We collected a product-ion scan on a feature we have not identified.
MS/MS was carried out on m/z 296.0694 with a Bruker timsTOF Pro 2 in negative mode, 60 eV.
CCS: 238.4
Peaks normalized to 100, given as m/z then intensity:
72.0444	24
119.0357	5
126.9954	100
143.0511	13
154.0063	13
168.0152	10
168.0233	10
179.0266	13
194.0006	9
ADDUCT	[M-H]-
FORMULA	C14H16ClNO4
GROUPS	carboxylic acid; amide; benzene ring; aryl chloride
SMILES	CC(C(=O)O)C(=O)NC1CCCOc2cc(Cl)ccc21
